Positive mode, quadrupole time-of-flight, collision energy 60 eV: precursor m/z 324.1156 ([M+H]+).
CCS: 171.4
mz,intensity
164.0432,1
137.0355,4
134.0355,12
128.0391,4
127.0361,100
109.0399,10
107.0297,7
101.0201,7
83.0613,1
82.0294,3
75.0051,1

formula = C15H15F2N3O3
smiles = CC(CNC(=O)c1c(C(=O)O)cnn1C)c1cc(F)cc(F)c1
